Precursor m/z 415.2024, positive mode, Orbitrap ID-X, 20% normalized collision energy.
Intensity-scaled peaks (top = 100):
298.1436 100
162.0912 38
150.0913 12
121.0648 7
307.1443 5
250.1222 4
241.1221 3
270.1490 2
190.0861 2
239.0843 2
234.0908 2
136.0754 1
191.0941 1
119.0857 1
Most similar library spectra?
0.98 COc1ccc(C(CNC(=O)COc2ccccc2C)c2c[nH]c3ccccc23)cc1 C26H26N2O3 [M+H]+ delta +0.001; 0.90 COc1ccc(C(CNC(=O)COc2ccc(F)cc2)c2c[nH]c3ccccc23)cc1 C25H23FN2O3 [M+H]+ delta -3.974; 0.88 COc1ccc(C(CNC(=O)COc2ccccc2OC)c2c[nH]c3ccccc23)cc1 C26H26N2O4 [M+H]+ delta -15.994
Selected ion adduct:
[M+H]+
Possible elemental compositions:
C13H25F3N8O4 (+0.1 ppm), C26H26N2O3 (+1.9 ppm), C25H31ClO3 (-2.5 ppm); 59 CHNOPSFCl formulas within 5 ppm
Predicted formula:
C26H26N2O3
Which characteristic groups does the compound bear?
amide, methoxy, benzene ring, indole
Canonical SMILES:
COc1ccc(C(CNC(=O)COc2cccc(C)c2)c2c[nH]c3ccccc23)cc1
